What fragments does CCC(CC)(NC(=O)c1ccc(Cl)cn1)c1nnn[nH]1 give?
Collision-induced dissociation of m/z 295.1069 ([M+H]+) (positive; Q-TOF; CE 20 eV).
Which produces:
157.0170 100
139.9906 39
111.0924 29
139.0984 19
225.0804 11
111.9954 6
96.0815 3
295.1069 3
81.0709 2
